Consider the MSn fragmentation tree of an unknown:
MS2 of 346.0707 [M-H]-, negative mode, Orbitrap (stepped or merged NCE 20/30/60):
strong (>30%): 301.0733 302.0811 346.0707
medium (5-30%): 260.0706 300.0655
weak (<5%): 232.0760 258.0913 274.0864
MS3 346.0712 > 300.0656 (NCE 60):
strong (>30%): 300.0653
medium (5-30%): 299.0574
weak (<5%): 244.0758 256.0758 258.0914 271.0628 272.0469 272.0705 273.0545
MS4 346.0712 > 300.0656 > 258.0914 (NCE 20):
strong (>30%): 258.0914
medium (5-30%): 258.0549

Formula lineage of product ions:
C20H12NO5- -(CH2O2)-> C19H10NO3-
- Give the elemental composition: C20H13NO5
- What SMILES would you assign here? c1cc(O)cc2c1C1(OC(=O)c3ccc(N)cc31)c1ccc(O)cc1O2
- Name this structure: 6-Aminofluorescein
